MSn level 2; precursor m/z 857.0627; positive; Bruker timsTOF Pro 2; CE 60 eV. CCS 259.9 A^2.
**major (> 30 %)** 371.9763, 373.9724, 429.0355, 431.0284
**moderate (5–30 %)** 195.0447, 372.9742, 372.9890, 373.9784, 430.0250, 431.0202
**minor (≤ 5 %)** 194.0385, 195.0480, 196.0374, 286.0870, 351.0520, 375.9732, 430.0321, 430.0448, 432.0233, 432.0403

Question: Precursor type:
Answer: [2M+H]+
Question: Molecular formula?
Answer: C17H17ClN2O5S2
Question: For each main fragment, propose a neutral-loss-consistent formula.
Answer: 371.9763 C14H11ClNO5S2+
Question: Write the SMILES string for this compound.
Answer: CS(=O)(=O)c1ccc(NS(=O)(=O)c2ccc(Cl)c(C(=O)N3CCC3)c2)cc1
